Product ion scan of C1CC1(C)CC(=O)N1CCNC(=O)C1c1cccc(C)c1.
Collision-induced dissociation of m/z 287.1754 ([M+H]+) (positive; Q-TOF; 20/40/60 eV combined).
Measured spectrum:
- m/z 140.1073 rel 100 label C8H14NO+
- m/z 217.0976 rel 56 label C12H13N2O2+
- m/z 189.1031 rel 50 label C11H13N2O+
- m/z 199.0872 rel 46 label C12H11N2O+
- m/z 287.1757 rel 40 label C17H23N2O2+
- m/z 259.1814 rel 30 label C16H23N2O+
- m/z 120.0811 rel 27 label C8H10N+
- m/z 99.0555 rel 25 label C4H7N2O+
- m/z 91.0547 rel 22 label C7H7+
- m/z 97.0655 rel 18 label C6H9O+
- m/z 119.0860 rel 16
- m/z 171.0921 rel 15 label C11H11N2+
- m/z 147.0439 rel 15 label C9H7O2+
- m/z 156.0694 rel 12 label C10H8N2+
- m/z 163.1239 rel 11 label C10H15N2+
- m/z 105.0701 rel 11 label C8H9+
